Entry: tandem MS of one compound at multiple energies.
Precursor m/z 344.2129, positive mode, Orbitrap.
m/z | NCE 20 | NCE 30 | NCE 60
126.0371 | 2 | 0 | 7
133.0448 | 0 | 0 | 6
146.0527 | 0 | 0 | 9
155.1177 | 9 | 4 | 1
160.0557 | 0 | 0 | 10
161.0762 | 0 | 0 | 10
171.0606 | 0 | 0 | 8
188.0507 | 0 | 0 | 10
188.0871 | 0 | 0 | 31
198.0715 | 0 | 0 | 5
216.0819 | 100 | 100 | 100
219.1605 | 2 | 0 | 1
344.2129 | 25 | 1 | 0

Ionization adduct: [M+H]+
Based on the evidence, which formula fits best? C20H26FN3O
What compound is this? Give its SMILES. CCCN1CCN(C(=O)c2cc(-c3ccc(F)cc3)cn2CC)CC1
Title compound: 1-[1-ETHYL-4-(4-FLUOROPHENYL)-1H-PYRROLE-2-CARBONYL]-4-PROPYLPIPERAZINE
